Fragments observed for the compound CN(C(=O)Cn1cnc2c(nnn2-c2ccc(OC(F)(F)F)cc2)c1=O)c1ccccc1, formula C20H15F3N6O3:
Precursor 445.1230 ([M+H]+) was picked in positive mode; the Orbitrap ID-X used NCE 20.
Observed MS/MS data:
254.052;2
282.048;5
300.059;5
328.064;8
338.049;62 <C13H7F3N5O3+>
445.122;100 <C20H16F3N6O3+>
